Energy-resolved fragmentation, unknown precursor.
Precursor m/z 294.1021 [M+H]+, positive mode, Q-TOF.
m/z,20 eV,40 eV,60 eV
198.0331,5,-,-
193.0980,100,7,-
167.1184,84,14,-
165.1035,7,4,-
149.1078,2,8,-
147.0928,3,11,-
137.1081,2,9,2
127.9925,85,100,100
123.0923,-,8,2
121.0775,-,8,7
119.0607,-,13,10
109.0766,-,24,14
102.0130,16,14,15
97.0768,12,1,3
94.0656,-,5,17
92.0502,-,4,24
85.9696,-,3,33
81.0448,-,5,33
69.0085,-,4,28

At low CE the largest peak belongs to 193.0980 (C10H13N2O2+); by high CE, 127.9925 (C3H2N3OS+) is largest.
Q: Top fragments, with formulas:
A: 193.0980 C10H13N2O2+; 167.1184 C9H15N2O+; 147.0928 C9H11N2+; 127.9925 C3H2N3OS+; 119.0607 C7H7N2+; 109.0766 C6H9N2+; 102.0130 C2H4N3S+; 97.0768 C5H9N2+
Q: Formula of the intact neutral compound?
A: C12H15N5O2S
Q: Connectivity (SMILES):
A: CCn1cc(C2OCCC2C(=O)Nc2nncs2)cn1
